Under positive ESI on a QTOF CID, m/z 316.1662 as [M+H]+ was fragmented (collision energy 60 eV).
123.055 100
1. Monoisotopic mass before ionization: 315.1583
2. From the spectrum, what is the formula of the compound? C17H21N3O3
3. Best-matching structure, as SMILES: CCOC(=O)CCc1ccc(NC(=O)c2cc(C)n(C)n2)cc1
